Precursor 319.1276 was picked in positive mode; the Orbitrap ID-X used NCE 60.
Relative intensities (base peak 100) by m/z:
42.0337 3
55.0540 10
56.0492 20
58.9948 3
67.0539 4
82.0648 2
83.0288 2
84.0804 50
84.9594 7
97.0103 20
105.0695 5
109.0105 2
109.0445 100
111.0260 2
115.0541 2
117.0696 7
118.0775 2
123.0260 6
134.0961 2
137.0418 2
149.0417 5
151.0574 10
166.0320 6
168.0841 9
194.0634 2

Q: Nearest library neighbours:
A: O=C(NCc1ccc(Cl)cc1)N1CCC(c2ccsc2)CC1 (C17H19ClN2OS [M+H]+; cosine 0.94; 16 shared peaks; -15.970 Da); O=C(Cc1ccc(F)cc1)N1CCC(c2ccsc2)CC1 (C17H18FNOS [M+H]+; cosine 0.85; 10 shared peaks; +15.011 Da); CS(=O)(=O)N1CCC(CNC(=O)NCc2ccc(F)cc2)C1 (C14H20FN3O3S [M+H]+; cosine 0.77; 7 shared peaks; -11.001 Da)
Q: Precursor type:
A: [M+H]+
Q: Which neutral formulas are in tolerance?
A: C17H19FN2OS (+0.3 ppm), C12H22F3O4P (-1.4 ppm), C19H23ClS (-1.8 ppm); 25 CHNOPSFCl formulas within 5 ppm
Q: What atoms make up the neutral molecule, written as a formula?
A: C17H19FN2OS
Q: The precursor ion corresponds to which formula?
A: C17H20FN2OS+
Q: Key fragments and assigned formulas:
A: 109.0445 C7H6F+; 84.0804 C5H10N+; 56.0492 C3H6N+
Q: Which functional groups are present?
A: urea; benzene ring; piperidine; thiophene; aryl fluoride
Q: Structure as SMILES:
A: c1cc(F)ccc1CNC(=O)N1CCC(c2cccs2)CC1
